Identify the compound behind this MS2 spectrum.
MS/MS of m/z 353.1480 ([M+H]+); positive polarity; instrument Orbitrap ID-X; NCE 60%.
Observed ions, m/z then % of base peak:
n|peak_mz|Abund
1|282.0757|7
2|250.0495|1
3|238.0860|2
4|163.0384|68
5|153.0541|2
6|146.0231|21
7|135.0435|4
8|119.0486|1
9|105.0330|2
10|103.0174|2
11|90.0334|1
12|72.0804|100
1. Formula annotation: C20H20N2O4
2. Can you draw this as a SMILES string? c1cccc(C(=O)N2CCCC2)c1NC(=O)c1ccc(C(=O)OC)cc1
